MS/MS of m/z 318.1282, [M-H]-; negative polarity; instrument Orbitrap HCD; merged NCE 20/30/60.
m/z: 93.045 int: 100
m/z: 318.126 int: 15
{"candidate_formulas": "C16H21N3O2S (+0.1 ppm), C24H17N (-2.0 ppm), C10H24Cl2FN5O (+4.0 ppm); 22 CHNOPSFCl formulas within 5 ppm", "formula": "C16H21N3O2S", "smiles": "CC(C)(C)c1ccc(S(=O)(=O)N2CCc3nc[nH]c3C2)cc1"}
